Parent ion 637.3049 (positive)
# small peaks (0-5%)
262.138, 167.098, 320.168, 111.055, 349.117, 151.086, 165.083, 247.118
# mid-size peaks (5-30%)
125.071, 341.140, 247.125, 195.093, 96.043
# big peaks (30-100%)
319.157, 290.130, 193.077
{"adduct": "[2M+H]+", "formula": "C16H19FN4O2", "groups": "lactam; secondary amine; urea; benzene ring; piperidine; piperazine; pyrrolidine", "smiles": "O=C(NC1C2CNCC21)N1CCN(c2cccc(F)c2)C(=O)C1", "instrument": "Bruker timsTOF Pro 2", "collision_energy": "stepped 20/40/60 eV", "ccs": "246.8"}
